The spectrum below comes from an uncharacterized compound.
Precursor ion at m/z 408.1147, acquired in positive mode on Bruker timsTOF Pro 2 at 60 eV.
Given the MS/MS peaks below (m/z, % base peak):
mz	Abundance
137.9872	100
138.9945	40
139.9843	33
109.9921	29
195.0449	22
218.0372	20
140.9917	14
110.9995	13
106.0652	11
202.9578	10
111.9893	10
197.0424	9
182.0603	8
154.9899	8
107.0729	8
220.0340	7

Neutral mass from [M+H]+: 408.1147 - 1.0073 = 407.1074 Da.
Accurate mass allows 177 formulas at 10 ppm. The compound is C19H22ClN3O3S (+0.9 ppm, 10 rings plus double bonds).
Fragment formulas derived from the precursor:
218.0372 C12H9ClNO+, loss of C7H14N2O2S
202.9578 C7H4ClO3S+, loss of C12H19N3
138.9945 C7H4ClO+, loss of C12H19N3O2S
110.9995 C6H4Cl+, loss of C13H19N3O3S
106.0652 C7H8N+, loss of C12H15ClN2O3S
Parts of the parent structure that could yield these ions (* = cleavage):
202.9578 *C(=O)c1cc(S(*)(=O)=O)ccc1Cl
138.9945 *C(=O)c1cc(*)ccc1Cl
110.9995 *c1ccc(Cl)c(*)c1
106.0652 *N(C)c1ccccc1
Top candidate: 4-chloro-N-methyl-3-(4-methylpiperazine-1-carbonyl)-N-phenylbenzene-1-sulfonamide, C19H22ClN3O3S, SMILES CN1CCN(C(=O)c2cc(S(=O)(=O)N(C)c3ccccc3)ccc2Cl)CC1
